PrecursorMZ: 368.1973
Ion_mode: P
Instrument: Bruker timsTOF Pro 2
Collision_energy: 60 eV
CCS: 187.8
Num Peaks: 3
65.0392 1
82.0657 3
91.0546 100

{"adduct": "[M+H]+", "candidate_formulas": "C21H25N3O3 (+1.2 ppm), C12H30N7O2PS (-5.2 ppm), C18H29N3O3S (-8.0 ppm); 49 CHNOPSFCl formulas within 10 ppm", "formula": "C21H25N3O3", "fragments": "91.0546 C7H7+", "diagnostic_ions": "91.0546 = benzyl/tropylium", "smiles": "NC(=O)COc1cccc(NC(=O)C2CCN(Cc3ccccc3)CC2)c1", "name": "1-benzyl-N-[3-(carbamoylmethoxy)phenyl]piperidine-4-carboxamide"}
